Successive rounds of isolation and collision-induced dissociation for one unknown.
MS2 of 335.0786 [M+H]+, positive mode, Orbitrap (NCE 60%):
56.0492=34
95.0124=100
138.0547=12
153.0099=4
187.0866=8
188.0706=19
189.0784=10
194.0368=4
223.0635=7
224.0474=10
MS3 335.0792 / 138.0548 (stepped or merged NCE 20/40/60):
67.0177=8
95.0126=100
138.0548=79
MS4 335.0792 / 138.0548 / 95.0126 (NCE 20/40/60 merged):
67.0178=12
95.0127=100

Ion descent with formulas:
C16H16ClN2O4+, minus C9H8ClNO2 gives C7H8NO2+, minus C2H5N gives C5H3O2+
{"formula": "C16H15ClN2O4", "smiles": "O=C(NCCN1Cc2cc(Cl)ccc2OCC1=O)c1ccoc1"}
